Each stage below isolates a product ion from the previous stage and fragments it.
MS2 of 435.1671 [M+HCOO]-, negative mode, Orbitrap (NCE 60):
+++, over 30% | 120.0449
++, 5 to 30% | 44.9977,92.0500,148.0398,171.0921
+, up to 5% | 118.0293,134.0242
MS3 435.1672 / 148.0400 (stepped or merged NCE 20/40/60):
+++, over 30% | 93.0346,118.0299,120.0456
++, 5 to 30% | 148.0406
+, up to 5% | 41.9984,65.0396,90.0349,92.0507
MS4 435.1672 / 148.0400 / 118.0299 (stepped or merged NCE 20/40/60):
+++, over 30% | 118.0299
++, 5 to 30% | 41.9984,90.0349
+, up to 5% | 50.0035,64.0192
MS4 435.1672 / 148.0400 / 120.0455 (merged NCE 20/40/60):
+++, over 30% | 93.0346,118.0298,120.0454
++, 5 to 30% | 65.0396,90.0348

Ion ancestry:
C23H23N4O5-, minus C15H17N3O3 gives C8H6NO2-, minus CH2O gives C7H4NO-
C23H23N4O5-, minus C15H17N3O3 gives C8H6NO2-, minus CO gives C7H6NO-
Identify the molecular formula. C22H22N4O3
Which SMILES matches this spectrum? Cc1nn(CCNC(=O)Cn2c(=O)oc3ccccc32)c(C)c1-c1ccccc1
